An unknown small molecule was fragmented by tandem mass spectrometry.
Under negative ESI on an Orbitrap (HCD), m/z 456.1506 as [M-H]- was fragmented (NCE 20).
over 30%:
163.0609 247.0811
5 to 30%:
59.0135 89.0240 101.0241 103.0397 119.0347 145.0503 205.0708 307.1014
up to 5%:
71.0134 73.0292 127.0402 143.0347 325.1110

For [M-H]- the neutral molecule weighs 456.1506 + 1.0073 = 457.1579.
Accurate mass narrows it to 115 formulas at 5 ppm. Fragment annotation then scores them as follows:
C20H26F2N3O5P +0.1 ppm, 100%
C15H28ClN5O9 +0.7 ppm, 100%
C14H28N5O10P +1.1 ppm, 100%
C20H27NO11 -1.2 ppm, 99%
C19H22F3N5O5 +1.3 ppm, 100%
Parsimony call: C20H27NO11 (-1.2 ppm, RDBE 8) beats C15H28ClN5O9, which covers the fragments equally but needs more heteroatom kinds.
Interpreting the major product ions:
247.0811 C10H15O7-, loss of C10H11NO4
205.0708 C8H13O6-, loss of C12H13NO5
163.0609 C6H11O5-, loss of C14H15NO6
119.0347 C4H7O4-, loss of C16H19NO7
103.0397 C4H7O3-, loss of C16H19NO8
101.0241 C4H5O3-, loss of C16H21NO8
89.0240 C3H5O3-, loss of C17H21NO8
Which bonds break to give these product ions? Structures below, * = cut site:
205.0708 *C(O)C(*)OC1OC(C)C(O)C(O)C1O
163.0609 *OC1OC(C)C(O)C(O)C1O
119.0347 *OC(CO)C(O)C(*)O
Spectrum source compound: CC1OC(OC2C(OC(C#N)c3ccc(O)cc3)OC(CO)C(O)C2O)C(O)C(O)C1O, C20H27NO11.
